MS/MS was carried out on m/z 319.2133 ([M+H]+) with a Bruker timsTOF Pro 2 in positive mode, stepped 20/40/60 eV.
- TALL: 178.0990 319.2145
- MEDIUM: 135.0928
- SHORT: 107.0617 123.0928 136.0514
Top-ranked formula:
C17H26N4O2
Please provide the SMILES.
O=C(NCc1cnc2n1CCCC2)N1CCC2(CCOCC2)C1
